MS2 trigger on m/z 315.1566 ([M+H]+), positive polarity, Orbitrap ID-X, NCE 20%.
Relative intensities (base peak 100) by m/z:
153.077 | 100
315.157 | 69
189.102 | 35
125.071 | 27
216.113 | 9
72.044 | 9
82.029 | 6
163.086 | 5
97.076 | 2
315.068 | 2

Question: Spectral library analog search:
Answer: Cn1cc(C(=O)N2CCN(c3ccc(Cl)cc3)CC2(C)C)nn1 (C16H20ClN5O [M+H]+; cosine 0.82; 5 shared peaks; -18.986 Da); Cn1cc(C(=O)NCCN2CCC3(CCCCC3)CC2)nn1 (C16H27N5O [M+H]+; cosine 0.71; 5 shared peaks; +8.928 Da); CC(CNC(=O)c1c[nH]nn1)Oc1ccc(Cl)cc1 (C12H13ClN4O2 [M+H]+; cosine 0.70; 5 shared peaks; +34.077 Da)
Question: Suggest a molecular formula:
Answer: C15H18N6O2
Question: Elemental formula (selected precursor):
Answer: C15H19N6O2+
Question: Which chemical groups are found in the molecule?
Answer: amide; furan; pyrazole
Question: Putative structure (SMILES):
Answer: C(CNC(=O)c1cn(C)nn1)n1nc(C)c(-c2ccco2)c1C
